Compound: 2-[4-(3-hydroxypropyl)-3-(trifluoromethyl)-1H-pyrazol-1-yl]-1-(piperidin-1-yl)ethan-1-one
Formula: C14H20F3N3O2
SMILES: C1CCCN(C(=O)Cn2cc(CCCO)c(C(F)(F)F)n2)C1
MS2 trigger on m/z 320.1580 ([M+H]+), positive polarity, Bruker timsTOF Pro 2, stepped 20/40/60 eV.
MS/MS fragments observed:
strong (>30%): 260.1401 [C14H18N3O2+] 302.1472 [C14H19F3N3O+] 320.1578 [C14H21F3N3O2+]
medium (5-30%): 84.0812 [C5H10N+] 98.0969 [C6H12N+] 126.0921 [C7H12NO+] 163.0482 [C6H6F3N2+] 189.0643 [C8H8F3N2+] 207.0743 [C8H10F3N2O+] 252.1156 [C12H15FN3O2+] 274.1158 [C12H15F3N3O+] 280.1456 [C14H19FN3O2+]
Ion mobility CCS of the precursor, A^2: 173.1
